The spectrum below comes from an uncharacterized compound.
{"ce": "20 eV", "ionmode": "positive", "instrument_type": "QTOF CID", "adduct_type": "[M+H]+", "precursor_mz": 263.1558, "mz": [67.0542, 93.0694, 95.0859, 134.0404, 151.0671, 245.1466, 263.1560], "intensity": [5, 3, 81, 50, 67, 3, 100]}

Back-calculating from [M+H]+, 263.1558 - 1.0073 yields a neutral mass of 262.1485 Da.
Entry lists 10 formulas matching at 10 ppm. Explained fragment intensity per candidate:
C15H19FN2O +1.5 ppm, 97%
C12H20F2N2O2 -2.9 ppm, 42%
C13H24FO2P -4.8 ppm, 42%
C14H24ClFO -5.5 ppm, 42%
C10H22N4O2S +8.3 ppm, 97%
Coverage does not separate C15H19FN2O from C10H22N4O2S; the formula is C15H19FN2O (+1.5 ppm, RDBE 7).
Working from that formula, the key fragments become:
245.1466 C15H18FN2+, loss of water (H2O)
151.0671 C8H8FN2+, loss of C7H12O
134.0404 C8H5FN+, loss of C7H15NO
95.0859 C7H11+, loss of C8H9FN2O
67.0542 C5H7+, loss of C10H13FN2O
The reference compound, N#Cc1cc(CNC2CCCCC2CO)ccc1F, has the formula C15H19FN2O.
